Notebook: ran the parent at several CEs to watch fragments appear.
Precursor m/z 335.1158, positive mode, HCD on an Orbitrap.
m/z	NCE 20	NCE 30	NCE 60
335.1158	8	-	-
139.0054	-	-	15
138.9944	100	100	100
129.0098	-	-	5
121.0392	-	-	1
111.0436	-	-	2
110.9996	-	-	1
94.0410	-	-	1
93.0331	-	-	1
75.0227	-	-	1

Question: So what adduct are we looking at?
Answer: [M+H]+
Question: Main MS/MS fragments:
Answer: 139.0054 C6H4ClN2+; 138.9944 C7H4ClO+
Question: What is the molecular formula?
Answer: C17H19ClN2O3
Question: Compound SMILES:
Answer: CC12CCC(C(=O)N(NC(=O)c3ccccc3Cl)C1=O)C2(C)C
